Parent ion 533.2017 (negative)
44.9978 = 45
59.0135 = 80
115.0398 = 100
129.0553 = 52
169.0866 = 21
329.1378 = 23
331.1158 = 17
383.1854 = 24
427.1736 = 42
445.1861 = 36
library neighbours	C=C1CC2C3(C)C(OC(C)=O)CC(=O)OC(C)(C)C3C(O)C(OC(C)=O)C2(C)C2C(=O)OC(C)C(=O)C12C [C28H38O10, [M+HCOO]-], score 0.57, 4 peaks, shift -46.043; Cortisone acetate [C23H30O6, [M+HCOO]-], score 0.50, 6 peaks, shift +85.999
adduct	[M+HCOO]-
neutral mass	488.2046
formula	C26H32O9
fragments	445.1861 C24H29O8-, 427.1736 C24H27O7-, 383.1854 C23H27O5-, 329.1378 C19H21O5-, 129.0553 C6H9O3-, 115.0398 C5H7O3-, 59.0135 C2H3O2-, 44.9978 CHO2-
diagnostic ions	59.0135 = acetate or sugar cross-ring ion
rdbe	11
np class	Terpenoids; Triterpenoids
groups	lactone, ketone, alcohol, furan, epoxide
smiles	CC1(C)OC(=O)CC(O)C2(C)C1CC(=O)C1(C)C2C(O)CC2(C)C(c3ccoc3)OC(=O)C3OC321
instrument	Orbitrap ID-X
collision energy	30% (normalized)
